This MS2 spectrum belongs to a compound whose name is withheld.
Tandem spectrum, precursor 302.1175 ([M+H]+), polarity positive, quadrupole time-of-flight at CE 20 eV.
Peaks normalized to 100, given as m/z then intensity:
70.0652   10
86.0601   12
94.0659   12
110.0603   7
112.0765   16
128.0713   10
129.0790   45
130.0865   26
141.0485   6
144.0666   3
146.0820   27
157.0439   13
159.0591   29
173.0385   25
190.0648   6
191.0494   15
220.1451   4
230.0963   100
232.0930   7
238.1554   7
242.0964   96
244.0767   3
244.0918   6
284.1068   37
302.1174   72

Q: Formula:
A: C12H19N3O4S
Q: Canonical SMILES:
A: c1nc(C(C)C)[nH]c1S(=O)(=O)N(CCC(=O)O)C1CC1
